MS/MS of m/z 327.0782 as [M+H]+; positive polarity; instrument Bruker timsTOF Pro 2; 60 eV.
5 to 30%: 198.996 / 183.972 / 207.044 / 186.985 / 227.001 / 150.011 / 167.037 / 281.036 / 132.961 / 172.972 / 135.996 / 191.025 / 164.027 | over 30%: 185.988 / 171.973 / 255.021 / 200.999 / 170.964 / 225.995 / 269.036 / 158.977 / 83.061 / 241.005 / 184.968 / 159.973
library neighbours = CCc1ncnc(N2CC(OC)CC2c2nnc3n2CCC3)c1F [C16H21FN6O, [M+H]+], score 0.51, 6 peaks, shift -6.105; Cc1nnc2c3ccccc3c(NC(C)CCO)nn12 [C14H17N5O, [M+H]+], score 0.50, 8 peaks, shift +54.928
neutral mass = 326.0701
formula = C14H16Cl2N4O
smiles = Cn1c(-c2ccc(Cl)cc2Cl)nnc1N1CCCOCC1
